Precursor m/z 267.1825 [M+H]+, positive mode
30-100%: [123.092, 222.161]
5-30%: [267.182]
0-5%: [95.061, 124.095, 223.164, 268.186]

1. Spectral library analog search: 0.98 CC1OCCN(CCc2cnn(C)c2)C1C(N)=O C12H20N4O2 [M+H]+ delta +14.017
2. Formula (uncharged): C13H22N4O2
3. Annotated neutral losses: CH3NO (formamide (or NH3 + CO)) to 222.161
4. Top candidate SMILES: CCn1cc(CCN2CCOC(C)C2C(N)=O)cn1
5. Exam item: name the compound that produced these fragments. (2R,3S)-4-[2-(1-ethyl-1H-pyrazol-4-yl)ethyl]-2-methylmorpholine-3-carboxamide
6. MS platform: Bruker timsTOF Pro 2
7. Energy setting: 20 eV
8. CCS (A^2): 160.4
